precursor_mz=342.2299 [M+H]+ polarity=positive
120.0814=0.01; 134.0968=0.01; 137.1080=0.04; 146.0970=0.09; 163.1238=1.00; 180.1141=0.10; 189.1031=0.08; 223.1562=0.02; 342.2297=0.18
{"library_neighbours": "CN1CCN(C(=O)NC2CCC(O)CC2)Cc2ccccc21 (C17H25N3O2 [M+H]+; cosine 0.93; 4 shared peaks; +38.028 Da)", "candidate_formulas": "C18H32ClN3O (-2.2 ppm), C19H27N5O (+3.1 ppm), C16H33F2NO2S (+7.7 ppm); 16 CHNOPSFCl formulas within 10 ppm", "formula": "C19H27N5O", "fragments": "189.1031 C11H13N2O+; 180.1141 C9H14N3O+; 163.1238 C10H15N2+; 146.0970 C10H12N+; 137.1080 C8H13N2+", "smiles": "Cc1nn(C)c(C)c1CCNC(=O)N1CCN(C)c2ccccc2C1", "name": "1-methyl-N-[2-(1,3,5-trimethyl-1H-pyrazol-4-yl)ethyl]-2,3,4,5-tetrahydro-1H-1,4-benzodiazepine-4-carboxamide", "instrument": "Bruker timsTOF Pro 2", "collision_energy": "20 eV", "ccs": "169.9"}
